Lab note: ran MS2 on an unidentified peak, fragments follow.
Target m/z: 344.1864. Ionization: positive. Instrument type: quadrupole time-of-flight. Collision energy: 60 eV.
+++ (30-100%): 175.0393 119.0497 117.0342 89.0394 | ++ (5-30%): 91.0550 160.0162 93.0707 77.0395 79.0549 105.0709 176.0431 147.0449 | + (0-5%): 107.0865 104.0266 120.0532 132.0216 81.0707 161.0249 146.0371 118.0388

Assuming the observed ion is [M+H]+, M is 344.1864 - 1.0073 = 343.1791 Da.
My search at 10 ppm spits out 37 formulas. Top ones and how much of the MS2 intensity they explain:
C20H25NO4 +2.2 ppm, 96%
C18H27F2NOS +2.9 ppm, 93%
C14H26N5O3P +5.2 ppm, 97%
C13H22FN7O3 +6.7 ppm, 97%
Rather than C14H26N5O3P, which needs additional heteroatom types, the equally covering C20H25NO4 is selected (+2.2 ppm, RDBE 9).
Candidate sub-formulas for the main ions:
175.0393 C10H7O3+, loss of C10H19NO
119.0497 C8H7O+, loss of C12H19NO3
117.0342 C8H5O+, loss of C12H21NO3
105.0709 C8H9+, loss of C12H17NO4
93.0707 C7H9+, loss of C13H17NO4
91.0550 C7H7+, loss of C13H19NO4
89.0394 C7H5+, loss of C13H21NO4
79.0549 C6H7+, loss of C14H19NO4
77.0395 C6H5+, loss of C14H21NO4; phenyl
Structural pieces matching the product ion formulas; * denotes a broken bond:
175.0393 *C(=O)c1cc2cccc(OC)c2o1
119.0497 *c1cc2cccc(*)c2o1
117.0342 *c1cc2cccc(*)c2o1
Solution: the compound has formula C20H25NO4 and SMILES COc1cccc2cc(C(=O)N3CCC4(CCC(O)CC4)CC3)oc12.
